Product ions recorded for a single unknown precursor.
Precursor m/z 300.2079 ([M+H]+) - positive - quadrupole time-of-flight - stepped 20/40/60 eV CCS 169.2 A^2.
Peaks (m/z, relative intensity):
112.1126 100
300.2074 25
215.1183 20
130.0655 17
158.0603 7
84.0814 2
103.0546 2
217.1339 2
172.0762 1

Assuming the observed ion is [M+H]+, M is 300.2079 - 1.0073 = 299.2006 Da.
Neutral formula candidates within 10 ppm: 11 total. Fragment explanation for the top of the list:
C18H25N3O +2.9 ppm, 98%
C8H23F2N9O +4.2 ppm, 85%
C11H22FN9 +8.0 ppm, 67%
Assigned: C18H25N3O; ppm error +2.9; rings + double bonds 8.
Explaining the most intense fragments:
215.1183 C13H15N2O+, loss of piperidine (C5H11N)
158.0603 C10H8NO+, loss of C8H18N2
130.0655 C9H8N+, loss of C9H18N2O
112.1126 C7H14N+, loss of C11H12N2O
Fragments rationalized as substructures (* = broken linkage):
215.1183 *CCN(C)Cc1cc(=O)[nH]c2ccccc12
158.0603 *Cc1cc(=O)[nH]c2ccccc12
112.1126 *CCN1CCCCC1
Pretty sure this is C1CCCN(CCN(C)Cc2cc(=O)[nH]c3ccccc23)C1 - formula checks out as C18H25N3O.
